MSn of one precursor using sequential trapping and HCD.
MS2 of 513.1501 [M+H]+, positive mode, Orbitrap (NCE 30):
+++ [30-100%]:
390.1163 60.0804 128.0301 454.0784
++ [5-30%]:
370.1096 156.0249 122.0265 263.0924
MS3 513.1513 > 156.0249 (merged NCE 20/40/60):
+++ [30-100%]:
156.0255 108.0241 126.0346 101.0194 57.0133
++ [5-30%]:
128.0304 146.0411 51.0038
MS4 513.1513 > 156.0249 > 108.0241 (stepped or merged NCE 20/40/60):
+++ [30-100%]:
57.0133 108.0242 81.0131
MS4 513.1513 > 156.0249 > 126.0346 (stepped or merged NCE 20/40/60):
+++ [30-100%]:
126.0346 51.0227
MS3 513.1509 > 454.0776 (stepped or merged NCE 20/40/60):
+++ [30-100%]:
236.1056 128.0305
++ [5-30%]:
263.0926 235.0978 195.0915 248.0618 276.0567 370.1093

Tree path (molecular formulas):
C24H23F2N6O3S+ -(C3H9N)-> C21H14F2N5O3S+
1. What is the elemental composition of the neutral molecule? C24H22F2N6O3S
2. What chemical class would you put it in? Organic oxygen compounds > Organooxygen compounds > Carbonyl compounds
3. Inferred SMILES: CCN(C)S(=O)(=O)Nc1ccc(F)c(C(=O)c2c[nH]c3ncc(-c4cnc(C5CC5)nc4)cc23)c1F
